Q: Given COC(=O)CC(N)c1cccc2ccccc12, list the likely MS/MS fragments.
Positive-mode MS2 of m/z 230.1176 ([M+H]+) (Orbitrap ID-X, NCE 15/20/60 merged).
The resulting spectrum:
strong (>30%): 171.081
medium (5-30%): 213.091 181.065 156.057 155.049 128.062
weak (<5%): 153.070 143.085 141.070
